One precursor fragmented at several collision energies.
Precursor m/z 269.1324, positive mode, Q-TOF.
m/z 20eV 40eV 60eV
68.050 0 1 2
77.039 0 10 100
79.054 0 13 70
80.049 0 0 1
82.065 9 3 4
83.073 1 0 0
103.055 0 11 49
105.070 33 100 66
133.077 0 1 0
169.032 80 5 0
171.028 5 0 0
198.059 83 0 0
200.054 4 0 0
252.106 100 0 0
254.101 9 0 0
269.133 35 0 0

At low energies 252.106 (C13H18NO2S+) dominates the spectrum; 77.039 (C6H5+) does so at high energies.
What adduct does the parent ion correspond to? [M+H]+. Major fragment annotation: 252.106 C13H18NO2S+, 198.059 C9H12NO2S+, 169.032 C8H9O2S+, 105.070 C8H9+, 103.055 C8H7+, 77.039 C6H5+. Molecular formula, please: C13H20N2O2S. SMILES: Cc1ccc(S(=O)(=O)N2CCC(N)CC2)c(C)c1. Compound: 1-(2,4-dimethylbenzenesulfonyl)piperidin-4-amine.
